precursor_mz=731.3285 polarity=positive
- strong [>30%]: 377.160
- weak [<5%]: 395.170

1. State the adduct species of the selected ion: [2M+Na]+
2. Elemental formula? C19H22N4O3
3. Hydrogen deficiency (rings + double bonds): 11
4. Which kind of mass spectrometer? Bruker timsTOF Pro 2
5. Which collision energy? 40 eV
6. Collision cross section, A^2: 270.5
